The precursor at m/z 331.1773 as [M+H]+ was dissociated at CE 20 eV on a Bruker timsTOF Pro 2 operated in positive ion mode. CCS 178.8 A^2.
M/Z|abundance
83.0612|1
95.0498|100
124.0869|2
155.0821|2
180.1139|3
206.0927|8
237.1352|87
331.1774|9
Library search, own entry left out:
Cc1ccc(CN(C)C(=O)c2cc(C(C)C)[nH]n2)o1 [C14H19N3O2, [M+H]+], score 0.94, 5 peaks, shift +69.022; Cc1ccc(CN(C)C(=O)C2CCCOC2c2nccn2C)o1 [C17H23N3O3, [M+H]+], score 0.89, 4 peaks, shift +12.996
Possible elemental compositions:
C17H22N4O3 (+2.5 ppm), C12H22F4N4O2 (+6.5 ppm), C16H26O7 (+6.6 ppm), C15H21F3N4O (+9.9 ppm); 39 CHNOPSFCl formulas within 10 ppm
Molecular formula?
C17H22N4O3
What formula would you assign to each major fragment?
237.1352 C11H17N4O2+, 206.0927 C10H12N3O2+, 95.0498 C6H7O+
Deduced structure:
Cc1ccc(CN(C)C(=O)C2CC(=O)N(C)C2c2nccn2C)o1
